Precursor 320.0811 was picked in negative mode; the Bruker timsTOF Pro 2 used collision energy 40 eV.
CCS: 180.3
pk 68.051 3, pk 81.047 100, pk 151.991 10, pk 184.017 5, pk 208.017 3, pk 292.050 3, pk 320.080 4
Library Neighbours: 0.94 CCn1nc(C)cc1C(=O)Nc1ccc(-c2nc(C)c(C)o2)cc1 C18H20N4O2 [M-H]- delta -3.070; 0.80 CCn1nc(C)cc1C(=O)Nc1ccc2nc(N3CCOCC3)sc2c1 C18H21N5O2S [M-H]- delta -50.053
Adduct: [M-H]-
Candidate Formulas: C10H13F2N5O5 (-0.3 ppm), C15H16ClN3O3 (+1.1 ppm), C13H15N5O3S (-3.7 ppm), C9H17F2NO9 (+3.9 ppm); 66 CHNOPSFCl formulas within 10 ppm
Formula: C15H16ClN3O3
Fragments: 292.050 C13H11ClN3O3-; 184.017 C8H7ClNO2-; 151.991 C7H3ClNO-; 81.047 C4H5N2-
Neutral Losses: C2H4 (ethylene) to 292.050
Groups: ester; amide; methoxy; benzene ring; pyrazole; aryl chloride
Smiles: CCn1nc(C)cc1C(=O)Nc1cc(Cl)cc(C(=O)OC)c1
Name: methyl 3-chloro-5-(1-ethyl-3-methyl-1H-pyrazole-5-amido)benzoate
